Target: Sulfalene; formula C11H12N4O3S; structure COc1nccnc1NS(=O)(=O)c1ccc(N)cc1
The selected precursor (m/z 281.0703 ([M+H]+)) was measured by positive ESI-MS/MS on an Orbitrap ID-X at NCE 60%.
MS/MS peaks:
92.049, 100 <C6H6N+> / 108.044, 87 / 65.038, 48 / 110.060, 30 / 126.066, 12 <C5H8N3O+> / 80.049, 9 / 96.055, 5 <C4H6N3+> / 68.049, 3 / 93.057, 3 <C6H7N+> / 156.011, 3 <C6H6NO2S+> / 98.071, 2 <C4H8N3+> / 94.040, 2 <C4H4N3+>
